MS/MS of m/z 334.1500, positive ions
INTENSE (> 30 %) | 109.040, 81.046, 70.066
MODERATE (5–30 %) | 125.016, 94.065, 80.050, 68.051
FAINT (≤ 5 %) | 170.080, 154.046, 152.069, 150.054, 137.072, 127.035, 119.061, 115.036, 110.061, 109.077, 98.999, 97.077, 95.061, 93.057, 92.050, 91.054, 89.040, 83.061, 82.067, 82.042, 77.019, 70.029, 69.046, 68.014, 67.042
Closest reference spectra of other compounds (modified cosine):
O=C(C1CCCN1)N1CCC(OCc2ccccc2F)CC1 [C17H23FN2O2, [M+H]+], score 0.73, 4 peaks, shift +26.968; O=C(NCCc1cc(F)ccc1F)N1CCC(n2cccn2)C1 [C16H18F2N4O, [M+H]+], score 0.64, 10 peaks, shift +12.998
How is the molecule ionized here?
[M+H]+
Candidate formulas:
C16H20FN5S (+1.1 ppm), C13H18F3N5O2 (+4.4 ppm), C8H16F5N9 (-6.5 ppm), C8H21F2N7O3S (+9.8 ppm); 46 CHNOPSFCl formulas within 10 ppm
Composition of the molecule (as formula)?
C13H18F3N5O2
What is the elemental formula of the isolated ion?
C13H19F3N5O2+
Notable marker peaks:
70.066 = pyrrolinium (proline/pyrrolidine immonium)
Structure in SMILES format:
CC1C(C(F)(F)F)OCCN1C(=O)c1cn(C2CCNC2)nn1
Name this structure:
rac-(2R,3R)-3-methyl-4-[1-(pyrrolidin-3-yl)-1H-1,2,3-triazole-4-carbonyl]-2-(trifluoromethyl)morpholine
MS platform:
Bruker timsTOF Pro 2
Which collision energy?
60 eV
